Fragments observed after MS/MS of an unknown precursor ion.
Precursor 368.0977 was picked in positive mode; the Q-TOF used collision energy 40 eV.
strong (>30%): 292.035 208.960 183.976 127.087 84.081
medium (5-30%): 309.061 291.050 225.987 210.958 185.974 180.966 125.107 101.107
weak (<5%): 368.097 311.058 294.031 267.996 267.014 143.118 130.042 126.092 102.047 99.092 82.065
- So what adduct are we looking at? [M+H]+
- What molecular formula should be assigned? C16H22BrN3O2
- Structure, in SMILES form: CC(=O)NC(CC(=O)N1CCCC1CN)c1ccc(Br)cc1
